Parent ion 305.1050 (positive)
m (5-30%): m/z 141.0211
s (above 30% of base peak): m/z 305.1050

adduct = [M+H]+
neutral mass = 304.0979
formula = C16H17ClN2O2
precursor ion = C16H18ClN2O2+
fragments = 141.0211 C6H6ClN2+
smiles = COc1cc2c(cc1OC)CN(c1ccncc1Cl)CC2
instrument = Orbitrap ID-X
collision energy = NCE 20%
